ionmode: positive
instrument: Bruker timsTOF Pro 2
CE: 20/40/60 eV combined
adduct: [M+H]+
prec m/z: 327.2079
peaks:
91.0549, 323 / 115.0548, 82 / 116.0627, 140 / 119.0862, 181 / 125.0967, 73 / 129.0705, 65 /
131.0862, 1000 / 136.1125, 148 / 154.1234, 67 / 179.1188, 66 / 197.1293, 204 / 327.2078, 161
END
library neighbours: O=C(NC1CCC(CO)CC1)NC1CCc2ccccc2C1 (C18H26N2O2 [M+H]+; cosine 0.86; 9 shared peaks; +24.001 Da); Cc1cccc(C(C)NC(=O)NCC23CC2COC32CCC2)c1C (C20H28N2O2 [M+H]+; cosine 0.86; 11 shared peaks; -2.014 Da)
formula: C20H26N2O2
smiles: c1ccc2c(c1C)CCC2NC(=O)NCC12CC1COC21CCC1
